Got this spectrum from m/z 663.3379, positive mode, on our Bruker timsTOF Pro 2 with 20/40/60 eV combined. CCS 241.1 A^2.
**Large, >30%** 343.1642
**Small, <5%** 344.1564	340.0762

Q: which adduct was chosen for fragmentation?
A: [2M+Na]+
Q: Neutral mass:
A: 320.1736
Q: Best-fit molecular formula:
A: C17H24N2O4
Q: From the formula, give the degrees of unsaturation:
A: 7
